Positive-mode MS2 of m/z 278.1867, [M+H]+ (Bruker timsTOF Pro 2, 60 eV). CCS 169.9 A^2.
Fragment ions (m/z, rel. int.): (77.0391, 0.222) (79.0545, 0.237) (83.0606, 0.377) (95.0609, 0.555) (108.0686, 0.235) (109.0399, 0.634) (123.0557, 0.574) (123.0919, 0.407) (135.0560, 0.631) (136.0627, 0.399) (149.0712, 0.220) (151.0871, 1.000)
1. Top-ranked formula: C15H23N3O2
2. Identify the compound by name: 2-[3-methyl-5-(propan-2-yl)-1H-pyrazole-4-carbonyl]-7-oxa-2-azaspiro[3.5]nonane
3. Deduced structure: Cc1n[nH]c(C(C)C)c1C(=O)N1CC2(CCOCC2)C1
